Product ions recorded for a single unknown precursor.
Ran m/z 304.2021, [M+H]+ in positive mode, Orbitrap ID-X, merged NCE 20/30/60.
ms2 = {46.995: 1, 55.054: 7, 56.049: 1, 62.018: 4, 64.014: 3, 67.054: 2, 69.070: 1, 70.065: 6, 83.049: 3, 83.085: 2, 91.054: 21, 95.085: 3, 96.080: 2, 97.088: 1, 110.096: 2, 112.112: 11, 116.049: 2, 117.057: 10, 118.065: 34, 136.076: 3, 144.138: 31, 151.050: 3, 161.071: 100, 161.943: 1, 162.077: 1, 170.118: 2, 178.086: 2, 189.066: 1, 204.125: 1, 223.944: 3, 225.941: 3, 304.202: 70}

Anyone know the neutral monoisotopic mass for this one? 303.1947
Parent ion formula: C17H26N3O2+
Annotated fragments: 161.071 C9H9N2O+; 144.138 C8H18NO+; 118.065 C8H8N+; 117.057 C8H7N+; 112.112 C7H14N+; 91.054 C7H7+; 70.065 C4H8N+; 55.054 C4H7+
Fragment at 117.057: C8H7N+
Single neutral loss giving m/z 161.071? C8H17NO
Suggest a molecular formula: C17H25N3O2
What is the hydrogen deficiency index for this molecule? 7
Substructure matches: methoxy; urea; pyridine; piperidine
Proposed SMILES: COC1CCN(C(=O)Nc2cccc(C3CC3)n2)CC1(C)C
